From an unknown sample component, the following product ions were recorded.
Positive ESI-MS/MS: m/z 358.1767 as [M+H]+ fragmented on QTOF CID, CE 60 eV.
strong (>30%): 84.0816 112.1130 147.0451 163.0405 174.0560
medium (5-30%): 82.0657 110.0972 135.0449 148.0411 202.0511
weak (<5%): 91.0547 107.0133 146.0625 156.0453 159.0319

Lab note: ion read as [M+H]+, so M = 358.1767 - 1.0073 = 357.1694 Da.
Of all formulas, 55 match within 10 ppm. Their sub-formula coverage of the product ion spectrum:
C12H23N9O2S -0.3 ppm, 99%
C19H23N3O4 +1.6 ppm, 99%
C12H20FN9O3 +5.9 ppm, 96%
C10H22F3N9S +6.5 ppm, 98%
Rather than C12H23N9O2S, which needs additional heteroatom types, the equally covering C19H23N3O4 is selected (+1.6 ppm, RDBE 10).
Fragment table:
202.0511 C11H8NO3+, loss of C8H16N2O
174.0560 C10H8NO2+, loss of C9H16N2O2
148.0411 C8H6NO2+, loss of C11H18N2O2
135.0449 C8H7O2+, loss of C11H17N3O2
112.1130 C7H14N+, loss of C12H10N2O4
110.0972 C7H12N+, loss of C12H12N2O4
107.0133 C6H3O2+, loss of C13H21N3O2
84.0816 C5H10N+, loss of C14H14N2O4; tetrahydropyridinium (piperidine type)
82.0657 C5H8N+, loss of C14H16N2O4
Structural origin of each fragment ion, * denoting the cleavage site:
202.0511 *c1ncoc1-c1ccc2c(c1)OCCO2
135.0449 *c1ccc2c(c1)OCCO2
112.1130 *C1CCCN(CC)C1
110.0972 *C1CCCN(CC)C1
The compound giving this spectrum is 5-(2,3-dihydro-1,4-benzodioxin-6-yl)-N-(1-ethylpiperidin-3-yl)-1,3-oxazole-4-carboxamide, C19H23N3O4, SMILES CCN1CCCC(NC(=O)c2ncoc2-c2ccc3c(c2)OCCO3)C1.
